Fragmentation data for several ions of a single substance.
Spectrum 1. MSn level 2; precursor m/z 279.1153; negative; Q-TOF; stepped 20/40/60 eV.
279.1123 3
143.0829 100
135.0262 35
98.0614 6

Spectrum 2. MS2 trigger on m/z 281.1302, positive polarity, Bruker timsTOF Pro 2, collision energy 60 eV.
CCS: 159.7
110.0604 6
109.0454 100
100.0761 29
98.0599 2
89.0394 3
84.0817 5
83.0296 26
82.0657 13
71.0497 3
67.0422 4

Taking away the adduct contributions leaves 280.1226 from 279.1153 as [M-H]-, 280.1229 from 281.1302 as [M+H]+.
Formula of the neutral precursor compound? C14H17FN2O3. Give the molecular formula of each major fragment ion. from the [M-H]- precursor, 143.0829 C6H11N2O2-, 135.0262 C8H4FO-, 98.0614 C5H8NO-. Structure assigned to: 1-[2-(3-fluorophenyl)acetyl]-3-hydroxypiperidine-3-carboxamide. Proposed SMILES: NC(=O)C1(O)CCCN(C(=O)Cc2cccc(F)c2)C1.
